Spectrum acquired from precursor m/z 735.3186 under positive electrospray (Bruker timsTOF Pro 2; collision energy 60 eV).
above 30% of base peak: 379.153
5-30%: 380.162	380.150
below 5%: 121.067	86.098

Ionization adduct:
[2M+Na]+
Formula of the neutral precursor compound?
C19H21FN4O2
In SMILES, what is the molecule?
O=C(C1CC(=O)N(c2ccccc2F)C1)N1CCC(c2ccn[nH]2)CC1
